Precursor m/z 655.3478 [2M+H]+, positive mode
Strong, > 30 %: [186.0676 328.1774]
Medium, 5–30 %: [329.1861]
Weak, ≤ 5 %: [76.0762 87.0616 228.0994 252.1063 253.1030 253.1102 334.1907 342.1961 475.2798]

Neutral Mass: 327.1695
Formula: C17H21N5O2
Precursor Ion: C34H43N10O4+
Fragments: 328.1774 C17H22N5O2+; 186.0676 C10H8N3O+
Smiles: c1(-n2cncn2)ccc(C(=O)N2CC3OCCN(C)C3C2)cc1C
Instrument: Bruker timsTOF Pro 2
Collision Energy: 20/40/60 eV combined
